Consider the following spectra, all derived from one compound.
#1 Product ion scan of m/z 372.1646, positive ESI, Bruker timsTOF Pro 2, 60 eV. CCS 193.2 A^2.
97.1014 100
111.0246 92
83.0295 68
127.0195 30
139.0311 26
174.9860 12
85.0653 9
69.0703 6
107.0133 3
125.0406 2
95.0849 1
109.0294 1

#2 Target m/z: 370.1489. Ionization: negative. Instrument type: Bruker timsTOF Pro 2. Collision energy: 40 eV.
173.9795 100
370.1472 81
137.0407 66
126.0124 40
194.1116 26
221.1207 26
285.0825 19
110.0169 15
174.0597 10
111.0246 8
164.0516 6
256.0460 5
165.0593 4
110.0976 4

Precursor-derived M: 371.1573 from 372.1646 as [M+H]+; 371.1562 from 370.1489 as [M-H]-.
FORMULA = C18H26FNO4S
FRAGMENTS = from the [M-H]- precursor, 285.0825 C16H15NO2S-; 174.0597 C7H12NO2S-; 173.9795 C6H3FO3S-; 137.0407 C8H6FO-; 110.0169 C6H3FO-
SMILES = CC1(C)CCCC1NS(=O)(=O)c1ccc(OC2CCOCC2)c(F)c1
